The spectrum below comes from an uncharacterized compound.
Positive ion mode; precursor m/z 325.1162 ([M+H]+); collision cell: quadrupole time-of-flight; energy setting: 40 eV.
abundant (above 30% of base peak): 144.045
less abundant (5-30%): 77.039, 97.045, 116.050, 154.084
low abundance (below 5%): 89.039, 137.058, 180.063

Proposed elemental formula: C16H15F3N2O2. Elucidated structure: c1c(-c2ccccc2)noc1C(=O)N1CCCC(C(F)(F)F)C1. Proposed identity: 1-(3-phenyl-1,2-oxazole-5-carbonyl)-3-(trifluoromethyl)piperidine.
